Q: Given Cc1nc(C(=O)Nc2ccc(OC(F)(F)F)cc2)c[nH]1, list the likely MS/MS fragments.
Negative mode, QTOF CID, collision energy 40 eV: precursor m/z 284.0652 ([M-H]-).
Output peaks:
>30%	81.046 84.991
5-30%	110.041 176.033
<5%	107.038
